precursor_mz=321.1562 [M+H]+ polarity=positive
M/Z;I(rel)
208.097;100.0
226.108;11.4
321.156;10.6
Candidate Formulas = C15H20N4O4 (+1.5 ppm), C18H19F3N2 (-3.5 ppm), C13H25N2O5P (-3.7 ppm); 17 CHNOPSFCl formulas within 5 ppm
Formula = C15H20N4O4
Instrument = Orbitrap ID-X
Collision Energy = NCE 15%
